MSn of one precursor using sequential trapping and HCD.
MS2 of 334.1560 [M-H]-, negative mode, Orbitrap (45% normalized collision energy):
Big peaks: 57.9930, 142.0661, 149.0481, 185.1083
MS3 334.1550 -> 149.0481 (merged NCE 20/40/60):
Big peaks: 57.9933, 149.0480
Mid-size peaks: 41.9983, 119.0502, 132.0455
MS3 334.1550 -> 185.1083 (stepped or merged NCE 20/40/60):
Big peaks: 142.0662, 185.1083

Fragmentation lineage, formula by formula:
C20H20N3O2- -(C12H13N2)-> C8H7NO2-
C20H20N3O2- -(C8H7NO2)-> C12H13N2-
Question: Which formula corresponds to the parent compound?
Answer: C20H21N3O2
Question: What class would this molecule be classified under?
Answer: Indoles and derivatives / N-alkylindoles
Question: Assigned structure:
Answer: c1cccc2c1c1c(n2Cc2ccc(C(=O)NO)cc2)CCN(C)C1
Question: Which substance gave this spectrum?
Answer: Tubastatin A
